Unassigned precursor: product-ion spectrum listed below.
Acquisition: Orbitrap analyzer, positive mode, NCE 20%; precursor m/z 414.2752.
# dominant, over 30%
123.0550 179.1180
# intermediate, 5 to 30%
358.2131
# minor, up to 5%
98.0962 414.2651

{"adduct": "[M+H]+", "formula": "C24H35N3O3", "smiles": "CCOc1ccc(C2(CNC(=O)c3c(C)nn(C(C)(C)C)c3C)CCOCC2)cc1"}
